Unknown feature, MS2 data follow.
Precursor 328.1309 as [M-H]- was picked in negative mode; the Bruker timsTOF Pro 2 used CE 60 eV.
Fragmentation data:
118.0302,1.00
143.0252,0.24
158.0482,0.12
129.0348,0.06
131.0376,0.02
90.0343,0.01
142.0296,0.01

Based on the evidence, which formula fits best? C17H19N3O4
Please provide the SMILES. [nH]1nc(-c2ccc(OC)cc2)cc1C(=O)N1CCC(C)(C(=O)O)C1
